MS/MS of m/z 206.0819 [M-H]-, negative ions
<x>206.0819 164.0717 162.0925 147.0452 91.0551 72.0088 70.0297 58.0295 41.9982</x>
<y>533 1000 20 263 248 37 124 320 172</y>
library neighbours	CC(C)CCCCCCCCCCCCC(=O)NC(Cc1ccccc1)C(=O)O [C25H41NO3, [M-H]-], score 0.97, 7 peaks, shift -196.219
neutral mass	207.0895
formula	C11H13NO3
fragments	164.0717 C9H10NO2-, 147.0452 C9H7O2-, 91.0551 C7H7-, 58.0295 C2H4NO-, 41.9982 CNO-
diagnostic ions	41.9982 = cyanate
class	Carboxylic acids and derivatives / Amino acids, peptides, and analogues
groups	carboxylic acid; amide; benzene ring
name	N-Acetyl-DL-phenylalanine
smiles	CC(=O)NC(Cc1ccccc1)C(=O)O
reported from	Caenorhabditis elegans
instrument	Orbitrap ID-X
collision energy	NCE 20/30/60 merged
